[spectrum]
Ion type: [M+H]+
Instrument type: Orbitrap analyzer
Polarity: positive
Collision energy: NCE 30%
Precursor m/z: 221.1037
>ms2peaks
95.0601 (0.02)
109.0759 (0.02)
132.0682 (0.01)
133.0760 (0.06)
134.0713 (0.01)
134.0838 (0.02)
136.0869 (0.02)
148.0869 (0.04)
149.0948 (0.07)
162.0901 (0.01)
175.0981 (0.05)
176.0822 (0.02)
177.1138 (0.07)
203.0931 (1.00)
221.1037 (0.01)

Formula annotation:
C10H12N4O2
Major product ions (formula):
203.0931 C10H11N4O+; 177.1138 C9H13N4+; 175.0981 C9H11N4+
Proposed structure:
Cc1cnn(-c2c(C(=O)O)c(C)nn2C)c1
